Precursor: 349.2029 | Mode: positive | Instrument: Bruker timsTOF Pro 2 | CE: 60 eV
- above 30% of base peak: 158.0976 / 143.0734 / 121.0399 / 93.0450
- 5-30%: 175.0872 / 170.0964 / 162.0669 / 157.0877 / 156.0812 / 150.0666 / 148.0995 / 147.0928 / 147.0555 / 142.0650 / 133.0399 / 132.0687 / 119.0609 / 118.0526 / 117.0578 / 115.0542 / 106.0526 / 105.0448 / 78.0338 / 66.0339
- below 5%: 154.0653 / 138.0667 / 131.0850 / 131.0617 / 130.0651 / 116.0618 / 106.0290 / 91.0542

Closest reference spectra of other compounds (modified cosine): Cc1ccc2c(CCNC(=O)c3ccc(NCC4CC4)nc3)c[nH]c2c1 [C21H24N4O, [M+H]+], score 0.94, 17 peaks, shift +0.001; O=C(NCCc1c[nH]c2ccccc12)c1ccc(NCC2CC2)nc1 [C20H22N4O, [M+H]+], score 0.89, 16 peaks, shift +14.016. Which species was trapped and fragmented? [M+H]+. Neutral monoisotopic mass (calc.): 348.1950. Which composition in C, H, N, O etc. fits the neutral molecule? C21H24N4O. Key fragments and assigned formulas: 158.0976 C11H12N+; 143.0734 C10H9N+; 133.0399 C7H5N2O+; 121.0399 C6H5N2O+; 93.0450 C5H5N2+. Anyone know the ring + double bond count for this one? 12. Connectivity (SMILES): Cc1cccc2[nH]cc(CCNC(=O)c3ccc(NCC4CC4)nc3)c12.
